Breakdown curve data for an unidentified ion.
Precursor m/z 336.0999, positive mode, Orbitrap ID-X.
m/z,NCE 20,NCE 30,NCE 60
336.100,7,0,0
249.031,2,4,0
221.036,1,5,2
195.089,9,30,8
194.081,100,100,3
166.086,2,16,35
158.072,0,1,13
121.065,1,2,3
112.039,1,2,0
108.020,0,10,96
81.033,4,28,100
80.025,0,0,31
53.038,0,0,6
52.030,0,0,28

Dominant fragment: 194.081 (C10H12NO3+) at low energy, 81.033 (C5H5O+) at high energy.
Identify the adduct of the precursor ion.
[M+H]+
Annotated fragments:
195.089 C10H13NO3+, 194.081 C10H12NO3+, 166.086 C9H12NO2+, 81.033 C5H5O+, 52.030 C4H4+
Give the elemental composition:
C17H18ClNO4
SMILES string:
Cc1cc(OCc2ccc(C(=O)N3CCOCC3)o2)ccc1Cl
